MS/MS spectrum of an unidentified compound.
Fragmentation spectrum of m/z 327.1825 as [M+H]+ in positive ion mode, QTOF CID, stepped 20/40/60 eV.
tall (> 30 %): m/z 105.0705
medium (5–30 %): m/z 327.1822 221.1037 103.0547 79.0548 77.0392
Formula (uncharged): C18H22N4O2
Inferred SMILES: Cc1ccccc1CNC(=O)Cc1noc(C23CCC2CNC3)n1
